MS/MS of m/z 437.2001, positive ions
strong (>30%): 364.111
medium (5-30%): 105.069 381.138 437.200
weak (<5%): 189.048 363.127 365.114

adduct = [M+H]+
formula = C24H28N4O2S
precursor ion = C24H29N4O2S+
neutral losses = C4H8 (butene) to 381.138
groups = amide; thioether; benzene ring; imidazole
smiles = Cc1ccc(CNC(=O)c2ccc(-n3ccnc3SCC(=O)NC(C)(C)C)cc2)cc1
instrument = Orbitrap ID-X
collision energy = 30% (normalized)
